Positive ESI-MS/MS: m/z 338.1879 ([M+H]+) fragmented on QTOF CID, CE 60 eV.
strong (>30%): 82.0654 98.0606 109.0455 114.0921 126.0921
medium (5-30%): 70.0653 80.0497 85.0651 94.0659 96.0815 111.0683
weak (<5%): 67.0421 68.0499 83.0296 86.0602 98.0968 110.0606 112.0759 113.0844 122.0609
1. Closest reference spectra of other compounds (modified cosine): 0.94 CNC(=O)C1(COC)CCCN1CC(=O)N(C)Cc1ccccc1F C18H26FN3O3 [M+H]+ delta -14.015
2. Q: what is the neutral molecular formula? C17H24FN3O3
3. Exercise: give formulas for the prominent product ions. 126.0921 C7H12NO+, 114.0921 C6H12NO+, 109.0455 C7H6F+, 98.0606 C5H8NO+, 82.0654 C5H8N+
4. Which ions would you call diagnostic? 109.0455 = fluorobenzyl, 70.0653 = pyrrolinium (proline/pyrrolidine immonium)
5. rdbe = 7
6. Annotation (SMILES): COCC1(C(N)=O)CCCN1CC(=O)N(C)Cc1ccccc1F
7. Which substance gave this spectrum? 1-({[(2-fluorophenyl)methyl](methyl)carbamoyl}methyl)-2-(methoxymethyl)pyrrolidine-2-carboxamide
